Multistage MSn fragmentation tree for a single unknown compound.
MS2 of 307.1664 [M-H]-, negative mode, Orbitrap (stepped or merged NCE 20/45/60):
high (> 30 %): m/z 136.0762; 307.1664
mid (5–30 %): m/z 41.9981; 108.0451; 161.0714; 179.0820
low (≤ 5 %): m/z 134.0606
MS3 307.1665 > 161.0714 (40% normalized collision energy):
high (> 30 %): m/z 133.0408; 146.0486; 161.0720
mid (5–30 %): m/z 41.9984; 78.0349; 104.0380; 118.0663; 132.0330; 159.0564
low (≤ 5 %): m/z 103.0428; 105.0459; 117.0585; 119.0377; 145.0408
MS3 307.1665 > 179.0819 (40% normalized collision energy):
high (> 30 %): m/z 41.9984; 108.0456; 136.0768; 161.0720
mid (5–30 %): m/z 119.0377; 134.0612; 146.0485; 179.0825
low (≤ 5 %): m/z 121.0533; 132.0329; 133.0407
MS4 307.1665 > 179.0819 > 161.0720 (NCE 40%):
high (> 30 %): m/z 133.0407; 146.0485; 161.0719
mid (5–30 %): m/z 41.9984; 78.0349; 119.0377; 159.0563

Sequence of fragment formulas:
C16H23N2O4- -(C7H14O3)-> C9H9N2O-
C16H23N2O4- -(C7H12O2)-> C9H11N2O2- -(H2O)-> C9H9N2O-
formula	C16H24N2O4
smiles	CCc1[nH]c(=O)c(C(=O)NC2(CCO)CCOCC2)cc1C
